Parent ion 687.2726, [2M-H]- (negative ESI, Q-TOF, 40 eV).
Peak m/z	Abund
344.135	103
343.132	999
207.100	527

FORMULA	C16H17FN6O2
FRAGMENTS	343.132 C16H16FN6O2-, 207.100 C8H11N6O-
SMILES	Cn1ncc2c(=O)[nH]c(NCCNC(=O)Cc3ccc(F)cc3)nc21
NAME	2-(4-fluorophenyl)-N-[2-({1-methyl-4-oxo-1H,4H,5H-pyrazolo[3,4-d]pyrimidin-6-yl}amino)ethyl]acetamide
